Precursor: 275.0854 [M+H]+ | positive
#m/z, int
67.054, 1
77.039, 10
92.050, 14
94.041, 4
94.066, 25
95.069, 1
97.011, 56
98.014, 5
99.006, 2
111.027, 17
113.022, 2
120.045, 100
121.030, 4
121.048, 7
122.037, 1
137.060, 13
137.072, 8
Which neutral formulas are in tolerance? C9H17F2O5P (-0.2 ppm), C14H14N2O2S (+1.9 ppm), C7H17ClFN4O2P (+7.1 ppm), C6H19ClN6S2 (-7.3 ppm), C10H20ClFO3S (-8.9 ppm); 40 CHNOPSFCl formulas within 10 ppm. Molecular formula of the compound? C14H14N2O2S. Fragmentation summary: 137.072 C7H9N2O+; 120.045 C7H6NO+; 111.027 C6H7S+; 97.011 C5H5S+; 94.066 C6H8N+; 92.050 C6H6N+; 77.039 C6H5+. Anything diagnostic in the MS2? 77.039 = phenyl. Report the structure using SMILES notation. NC(=O)c1ccc(NC(=O)CCc2ccsc2)cc1. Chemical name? 4-[3-(thiophen-3-yl)propanamido]benzamide. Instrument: Bruker timsTOF Pro 2. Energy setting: 40 eV. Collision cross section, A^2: 167.3.
